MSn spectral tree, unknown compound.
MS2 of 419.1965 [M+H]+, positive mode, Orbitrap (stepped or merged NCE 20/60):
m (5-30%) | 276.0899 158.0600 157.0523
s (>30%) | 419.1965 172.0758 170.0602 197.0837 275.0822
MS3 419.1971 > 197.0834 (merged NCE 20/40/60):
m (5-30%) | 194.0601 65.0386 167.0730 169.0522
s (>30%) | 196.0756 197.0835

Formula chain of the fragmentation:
C25H27N2O4+ -(C12H16NO3)-> C13H11NO+
1. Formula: C25H26N2O4
2. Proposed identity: CY2
3. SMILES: CCN1C(=CC=Cc2oc3ccccc3[n+]2CCCCCC(=O)[O-])Oc2ccccc21
